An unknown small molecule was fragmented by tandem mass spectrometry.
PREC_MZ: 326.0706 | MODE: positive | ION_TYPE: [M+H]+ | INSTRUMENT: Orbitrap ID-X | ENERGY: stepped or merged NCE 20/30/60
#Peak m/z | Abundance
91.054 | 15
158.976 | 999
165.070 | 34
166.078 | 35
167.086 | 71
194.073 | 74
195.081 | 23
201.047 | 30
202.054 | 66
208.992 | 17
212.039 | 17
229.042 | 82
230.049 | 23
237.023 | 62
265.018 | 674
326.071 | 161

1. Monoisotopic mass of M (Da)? 325.0636
2. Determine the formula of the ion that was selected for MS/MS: C16H18Cl2NO2+
3. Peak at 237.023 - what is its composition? C13H11Cl2+
4. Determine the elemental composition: C16H17Cl2NO2
5. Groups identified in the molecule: alcohol, secondary amine, benzene ring, aryl chloride
6. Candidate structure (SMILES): OCCNCc1cccc(OCc2ccc(Cl)cc2Cl)c1
